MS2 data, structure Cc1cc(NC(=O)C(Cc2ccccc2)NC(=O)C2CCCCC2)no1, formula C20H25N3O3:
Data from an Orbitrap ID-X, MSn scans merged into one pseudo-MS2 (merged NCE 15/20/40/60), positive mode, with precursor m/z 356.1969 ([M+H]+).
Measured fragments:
(120.0806 : 1.00)
(258.1483 : 0.63)
(230.1537 : 0.46)
(83.0853 : 0.45)
(103.0541 : 0.35)
(55.0541 : 0.23)
(77.0385 : 0.21)
(95.0490 : 0.10)
(91.0541 : 0.09)
(51.0229 : 0.07)
(99.0551 : 0.06)
(111.0805 : 0.06)
(246.1234 : 0.05)
(105.0446 : 0.04)
(93.0698 : 0.03)
(356.1965 : 0.03)
